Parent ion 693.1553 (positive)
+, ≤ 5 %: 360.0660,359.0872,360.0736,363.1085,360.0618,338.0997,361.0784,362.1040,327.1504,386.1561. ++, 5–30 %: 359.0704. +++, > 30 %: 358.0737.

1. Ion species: [2M+Na]+
2. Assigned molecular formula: C16H17NO5S
3. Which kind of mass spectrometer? Bruker timsTOF Pro 2
4. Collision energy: 20 eV
5. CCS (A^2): 248.9
